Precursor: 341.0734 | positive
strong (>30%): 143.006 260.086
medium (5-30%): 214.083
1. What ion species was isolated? [M+NH4]+
2. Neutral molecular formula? C12H15ClFNO4S
3. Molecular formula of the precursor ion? C12H19ClFN2O4S+
4. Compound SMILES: CC(C)C(NS(=O)(=O)Cc1cc(Cl)ccc1F)C(=O)O
5. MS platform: Bruker timsTOF Pro 2
6. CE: 20 eV
7. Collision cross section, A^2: 175.4
